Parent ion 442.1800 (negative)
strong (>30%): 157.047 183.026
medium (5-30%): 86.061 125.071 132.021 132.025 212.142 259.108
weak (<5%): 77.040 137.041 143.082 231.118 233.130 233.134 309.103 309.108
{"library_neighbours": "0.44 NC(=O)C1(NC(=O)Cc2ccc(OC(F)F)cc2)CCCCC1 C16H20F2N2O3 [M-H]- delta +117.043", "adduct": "[M+HCOO]-", "formula": "C19H25F2N3O4", "fragments": "259.108 C14H15N2O3-, 183.026 C9H5F2O2-, 157.047 C8H7F2O-, 143.082 C6H11N2O2-, 137.041 C8H6FO-, 132.025 C8H3FN-, 125.071 C6H9N2O-, 86.061 C4H8NO-", "groups": "amide; urea; benzene ring; piperidine; morpholine", "name": "N-(1-{2-[4-(difluoromethoxy)phenyl]acetyl}piperidin-4-yl)morpholine-4-carboxamide", "smiles": "O=C(Cc1ccc(OC(F)F)cc1)N1CCC(NC(=O)N2CCOCC2)CC1", "instrument": "Bruker timsTOF Pro 2", "collision_energy": "60 eV", "ccs": "198.0"}
